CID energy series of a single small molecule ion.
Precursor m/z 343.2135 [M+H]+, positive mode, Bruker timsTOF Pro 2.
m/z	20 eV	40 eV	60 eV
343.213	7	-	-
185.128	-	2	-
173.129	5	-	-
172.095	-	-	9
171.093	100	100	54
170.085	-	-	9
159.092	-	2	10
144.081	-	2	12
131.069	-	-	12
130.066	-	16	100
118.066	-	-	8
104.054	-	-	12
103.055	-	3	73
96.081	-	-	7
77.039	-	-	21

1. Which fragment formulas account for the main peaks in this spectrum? 171.093 C11H11N2+; 159.092 C10H11N2+; 77.039 C6H5+
2. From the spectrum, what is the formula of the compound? C19H26N4O2
3. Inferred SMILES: CNC(=O)CC1(O)CCCN(Cc2cnc(C)n2-c2ccccc2)C1
